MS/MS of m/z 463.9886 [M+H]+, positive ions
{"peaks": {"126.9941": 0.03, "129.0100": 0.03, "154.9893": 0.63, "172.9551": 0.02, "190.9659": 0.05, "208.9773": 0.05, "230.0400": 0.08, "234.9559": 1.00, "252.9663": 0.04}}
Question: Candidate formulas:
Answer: C15H4ClF2N9O3S (-0.3 ppm), C15H9ClF6NO5P (+0.5 ppm), C15HClF3N9O4 (+4.6 ppm); 172 CHNOPSFCl formulas within 5 ppm
Question: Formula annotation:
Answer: C15H9ClF6NO5P
Question: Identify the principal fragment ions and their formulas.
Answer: 234.9559 C7H5ClO5P+, 230.0400 C8H6F6N+, 190.9659 C6H5ClO3P+, 154.9893 C6H4O3P+, 126.9941 C5H4O2P+
Question: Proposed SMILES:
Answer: O=C(Nc1cc(C(F)(F)F)cc(C(F)(F)F)c1)c1cc(Cl)ccc1OP(=O)(O)O
Question: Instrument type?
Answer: Orbitrap ID-X
Question: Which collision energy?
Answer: stepped or merged NCE 15/20/60
